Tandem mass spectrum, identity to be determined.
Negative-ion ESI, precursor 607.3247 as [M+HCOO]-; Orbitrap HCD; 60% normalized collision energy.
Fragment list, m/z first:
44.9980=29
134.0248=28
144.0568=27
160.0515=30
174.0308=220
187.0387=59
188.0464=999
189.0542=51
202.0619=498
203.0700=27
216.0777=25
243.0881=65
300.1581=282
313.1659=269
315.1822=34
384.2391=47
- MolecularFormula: C31H42N6O4
- Compound: Tandutinib
- Which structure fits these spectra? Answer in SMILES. COc1cc2c(N3CCN(C(=O)Nc4ccc(OC(C)C)cc4)CC3)ncnc2cc1OCCCN1CCCCC1
